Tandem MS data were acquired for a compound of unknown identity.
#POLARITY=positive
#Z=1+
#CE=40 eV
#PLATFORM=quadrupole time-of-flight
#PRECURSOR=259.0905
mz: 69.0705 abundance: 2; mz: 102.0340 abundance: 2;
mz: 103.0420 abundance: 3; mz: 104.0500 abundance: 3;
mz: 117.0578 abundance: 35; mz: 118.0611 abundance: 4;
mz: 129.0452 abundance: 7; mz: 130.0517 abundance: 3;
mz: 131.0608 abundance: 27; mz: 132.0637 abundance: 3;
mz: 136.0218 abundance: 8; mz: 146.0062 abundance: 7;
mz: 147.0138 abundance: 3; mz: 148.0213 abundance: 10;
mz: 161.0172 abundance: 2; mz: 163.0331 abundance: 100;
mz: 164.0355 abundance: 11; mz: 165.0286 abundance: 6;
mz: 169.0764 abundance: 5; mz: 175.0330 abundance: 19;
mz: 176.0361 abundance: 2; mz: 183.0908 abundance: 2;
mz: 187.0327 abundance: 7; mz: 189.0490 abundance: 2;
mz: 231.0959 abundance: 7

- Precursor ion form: [M+H-NH3]+
- Formula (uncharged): C14H17N3OS
- Proposed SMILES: CCCCC(Sc1nncc2ccccc12)C(N)=O
